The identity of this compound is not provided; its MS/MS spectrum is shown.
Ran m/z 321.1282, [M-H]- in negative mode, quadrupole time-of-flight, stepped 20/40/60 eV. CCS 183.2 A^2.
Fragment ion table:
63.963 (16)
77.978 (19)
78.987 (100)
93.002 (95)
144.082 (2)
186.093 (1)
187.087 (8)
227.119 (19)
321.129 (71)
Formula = C16H22N2O3S
Smiles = CC(C)(CS(C)(=O)=O)NC(=O)c1ccc(C(C)(C)C#N)cc1
Name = 4-(1-cyano-1-methylethyl)-N-(1-methanesulfonyl-2-methylpropan-2-yl)benzamide
